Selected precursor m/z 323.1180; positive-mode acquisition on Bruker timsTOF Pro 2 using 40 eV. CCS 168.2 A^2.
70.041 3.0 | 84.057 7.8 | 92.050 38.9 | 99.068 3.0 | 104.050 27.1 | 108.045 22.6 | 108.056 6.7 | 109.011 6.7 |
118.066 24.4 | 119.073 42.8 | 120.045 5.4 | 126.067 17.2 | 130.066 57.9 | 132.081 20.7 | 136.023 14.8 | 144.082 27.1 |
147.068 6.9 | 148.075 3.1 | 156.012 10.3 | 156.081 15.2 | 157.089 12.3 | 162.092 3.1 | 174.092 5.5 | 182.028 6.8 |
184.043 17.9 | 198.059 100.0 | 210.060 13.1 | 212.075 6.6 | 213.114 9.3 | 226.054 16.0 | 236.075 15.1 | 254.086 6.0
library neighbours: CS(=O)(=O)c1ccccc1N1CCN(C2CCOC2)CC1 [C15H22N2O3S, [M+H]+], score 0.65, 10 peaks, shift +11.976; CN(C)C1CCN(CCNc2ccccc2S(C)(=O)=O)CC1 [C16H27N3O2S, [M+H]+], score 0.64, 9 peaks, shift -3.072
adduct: [M+H]+
formula: C14H18N4O3S
fragments: 198.059 C9H12NO2S+; 130.066 C9H8N+; 119.073 C8H9N+; 104.050 C7H6N+; 92.050 C6H6N+
smiles: CS(=O)(=O)c1ccccc1N1CCOC(Cn2cncn2)C1
